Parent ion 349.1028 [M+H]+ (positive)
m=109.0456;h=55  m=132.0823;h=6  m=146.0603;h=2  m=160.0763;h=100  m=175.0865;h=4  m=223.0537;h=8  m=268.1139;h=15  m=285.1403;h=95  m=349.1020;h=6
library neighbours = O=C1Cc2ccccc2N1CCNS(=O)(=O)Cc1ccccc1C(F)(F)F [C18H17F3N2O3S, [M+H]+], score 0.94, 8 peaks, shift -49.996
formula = C17H17FN2O3S
fragments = 223.0537 C10H11N2O2S+, 175.0865 C10H11N2O+, 109.0456 C7H6F+
diagnostic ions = 109.0456 = fluorobenzyl
smiles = O=C1Cc2ccccc2N1CCNS(=O)(=O)Cc1cccc(F)c1
instrument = Bruker timsTOF Pro 2
collision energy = 20 eV
ccs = 175.5
